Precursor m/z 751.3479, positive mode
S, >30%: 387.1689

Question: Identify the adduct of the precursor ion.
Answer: [2M+Na]+
Question: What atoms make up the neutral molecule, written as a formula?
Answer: C22H24N2O3
Question: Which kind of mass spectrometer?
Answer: Bruker timsTOF Pro 2
Question: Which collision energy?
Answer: 40 eV
Question: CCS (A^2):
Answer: 279.8
